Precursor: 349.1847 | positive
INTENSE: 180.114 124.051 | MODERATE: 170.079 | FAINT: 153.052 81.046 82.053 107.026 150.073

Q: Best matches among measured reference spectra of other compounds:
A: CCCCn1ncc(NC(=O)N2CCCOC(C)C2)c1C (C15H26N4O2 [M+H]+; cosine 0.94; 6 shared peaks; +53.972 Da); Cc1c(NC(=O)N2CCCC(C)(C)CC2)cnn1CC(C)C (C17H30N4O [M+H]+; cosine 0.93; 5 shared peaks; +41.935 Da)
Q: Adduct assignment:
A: [M+H]+
Q: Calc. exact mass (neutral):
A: 348.1762
Q: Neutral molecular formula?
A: C18H22F2N4O
Q: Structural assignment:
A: c1(F)ccc(F)c2c1CN(C(=O)Nc1cnn(CCCC)c1C)CC2
Q: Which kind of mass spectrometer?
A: Bruker timsTOF Pro 2
Q: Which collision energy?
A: 40 eV
Q: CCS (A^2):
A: 190.1
